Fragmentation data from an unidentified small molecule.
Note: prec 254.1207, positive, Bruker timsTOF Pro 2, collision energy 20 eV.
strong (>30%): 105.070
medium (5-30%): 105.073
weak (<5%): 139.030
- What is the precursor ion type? [M+H-H2O]+
- Empirical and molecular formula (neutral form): C13H21NO3S
- Any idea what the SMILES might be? c1cccc(CCS(=O)(=O)NCC(O)C(C)C)c1
